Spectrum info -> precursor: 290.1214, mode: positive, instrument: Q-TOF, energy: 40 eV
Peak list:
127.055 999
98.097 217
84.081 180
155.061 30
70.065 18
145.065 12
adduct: [M+H]+
precursor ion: C16H20NO2S+
fragments: 127.055 C10H7+, 98.097 C6H12N+, 84.081 C5H10N+
diagnostic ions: 84.081 = tetrahydropyridinium (piperidine type)
formula: C16H19NO2S
rdbe: 8
groups: sulfonamide; benzene ring; piperidine
smiles: CC1CCCN(S(=O)(=O)c2ccc3ccccc3c2)C1
name: 3-methyl-1-(naphthalene-2-sulfonyl)piperidine
